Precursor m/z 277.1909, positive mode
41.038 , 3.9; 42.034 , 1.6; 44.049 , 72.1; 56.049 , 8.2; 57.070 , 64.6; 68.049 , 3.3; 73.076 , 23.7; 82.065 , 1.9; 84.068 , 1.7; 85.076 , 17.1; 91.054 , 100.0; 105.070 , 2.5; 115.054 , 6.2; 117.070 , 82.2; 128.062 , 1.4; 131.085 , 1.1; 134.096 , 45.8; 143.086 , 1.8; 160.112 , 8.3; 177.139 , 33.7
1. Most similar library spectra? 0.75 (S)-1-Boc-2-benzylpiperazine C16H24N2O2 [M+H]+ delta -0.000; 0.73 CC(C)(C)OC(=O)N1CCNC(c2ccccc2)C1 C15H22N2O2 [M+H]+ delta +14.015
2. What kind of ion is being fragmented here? [M+H]+
3. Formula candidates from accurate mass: C16H24N2O2 (-0.6 ppm), C11H25ClN6 (+2.5 ppm), C9H24N8S (-3.0 ppm), C13H25FN2O3 (-4.7 ppm)
4. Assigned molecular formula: C16H24N2O2
5. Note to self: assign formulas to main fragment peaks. 177.139 C11H17N2+, 134.096 C9H12N+, 117.070 C9H9+, 91.054 C7H7+, 85.076 C4H9N2+, 73.076 C3H9N2+, 57.070 C4H9+, 44.049 C2H6N+
6. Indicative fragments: 91.054 = benzyl/tropylium, 57.070 = butyl cation
7. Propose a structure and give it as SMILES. CC(C)(C)OC(=O)N1CCNC(Cc2ccccc2)C1
8. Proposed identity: 1-BOC-3-BENZYLPIPERAZINE
9. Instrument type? Orbitrap ID-X
10. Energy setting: NCE 60%
